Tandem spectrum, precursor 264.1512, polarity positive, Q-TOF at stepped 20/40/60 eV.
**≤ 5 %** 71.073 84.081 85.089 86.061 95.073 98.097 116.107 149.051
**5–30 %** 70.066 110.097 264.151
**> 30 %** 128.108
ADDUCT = [M+H]+
FORMULA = C14H18FN3O
GROUPS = tertiary amine, benzene ring, morpholine, imidazole, aryl fluoride
SMILES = CC1CN(Cc2nc3c(F)cccc3[nH]2)CC(C)O1
